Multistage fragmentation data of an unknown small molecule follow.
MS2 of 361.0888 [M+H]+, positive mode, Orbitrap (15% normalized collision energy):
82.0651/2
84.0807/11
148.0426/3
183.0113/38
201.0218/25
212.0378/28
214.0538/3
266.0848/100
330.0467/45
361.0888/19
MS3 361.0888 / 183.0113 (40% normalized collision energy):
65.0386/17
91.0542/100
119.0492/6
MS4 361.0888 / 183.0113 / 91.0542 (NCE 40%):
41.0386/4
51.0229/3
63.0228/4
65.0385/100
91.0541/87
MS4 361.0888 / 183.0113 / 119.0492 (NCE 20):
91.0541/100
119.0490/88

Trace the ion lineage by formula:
C14H21N2O5S2+, minus C6H14N2O2S gives C8H7O3S+, minus CO3S gives C7H7+
C14H21N2O5S2+, minus C6H14N2O2S gives C8H7O3S+, minus O2S gives C8H7O+
{"formula": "C14H20N2O5S2", "smiles": "CNS(=O)(=O)C1CCN(S(=O)(=O)c2cccc3c2OCC3)CC1"}
